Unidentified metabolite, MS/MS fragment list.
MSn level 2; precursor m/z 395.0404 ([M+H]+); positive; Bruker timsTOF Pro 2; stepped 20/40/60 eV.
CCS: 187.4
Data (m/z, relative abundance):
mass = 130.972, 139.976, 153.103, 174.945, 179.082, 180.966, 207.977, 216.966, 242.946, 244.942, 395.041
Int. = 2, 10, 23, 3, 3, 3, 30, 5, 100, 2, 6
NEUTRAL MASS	394.0325
FORMULA	C16H15ClN4O2S2
GROUPS	amide; thiophene; pyrazole; thiazole; aryl chloride
SMILES	Cn1nccc1C1OCCC1C(=O)Nc1nc(-c2ccc(Cl)s2)cs1
